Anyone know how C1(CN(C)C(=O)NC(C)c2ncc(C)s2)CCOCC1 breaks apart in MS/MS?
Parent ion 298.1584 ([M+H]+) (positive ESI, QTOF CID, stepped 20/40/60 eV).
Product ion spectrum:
BIG PEAKS (> 30 %) | 99.081; 126.037; 130.124; 157.101; 169.043
MID-SIZE PEAKS (5–30 %) | 126.048; 298.156
CCS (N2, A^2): 171.4
